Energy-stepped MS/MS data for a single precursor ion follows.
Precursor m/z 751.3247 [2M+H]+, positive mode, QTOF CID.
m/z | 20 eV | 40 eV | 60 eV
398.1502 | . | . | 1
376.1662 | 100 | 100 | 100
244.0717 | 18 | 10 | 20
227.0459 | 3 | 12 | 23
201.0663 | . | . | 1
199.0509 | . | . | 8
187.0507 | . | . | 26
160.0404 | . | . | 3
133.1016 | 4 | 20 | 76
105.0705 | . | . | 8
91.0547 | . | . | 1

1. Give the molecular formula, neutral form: C22H21N3O3
2. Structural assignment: CCc1ccc(C(C)NC(=O)Cn2cnc3c(oc4ccccc43)c2=O)cc1
